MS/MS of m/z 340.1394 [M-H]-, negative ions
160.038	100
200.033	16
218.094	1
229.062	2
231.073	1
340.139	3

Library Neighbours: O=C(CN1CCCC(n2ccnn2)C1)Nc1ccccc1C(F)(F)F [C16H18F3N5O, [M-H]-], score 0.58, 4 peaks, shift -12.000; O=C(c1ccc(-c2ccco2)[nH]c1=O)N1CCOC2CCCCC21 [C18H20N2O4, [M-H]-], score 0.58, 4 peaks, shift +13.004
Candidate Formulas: C15H18F3N5O (+1.0 ppm), C12H25ClFN5OS (+4.2 ppm), C14H22F3NO5 (+4.9 ppm), C9H20F5N5O3 (-5.7 ppm); 45 CHNOPSFCl formulas within 10 ppm
Formula: C15H18F3N5O
Precursor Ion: C15H17F3N5O-
Fragments: 200.033 C9H5F3NO-; 160.038 C7H5F3N-
Rdbe: 8
Name: 2-{[(4,5-dimethyl-4H-1,2,4-triazol-3-yl)methyl](methyl)amino}-N-[3-(trifluoromethyl)phenyl]acetamide
Smiles: Cc1nnc(CN(C)CC(=O)Nc2cccc(C(F)(F)F)c2)n1C
Instrument: Bruker timsTOF Pro 2
Collision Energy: 40 eV
Ccs: 189.7
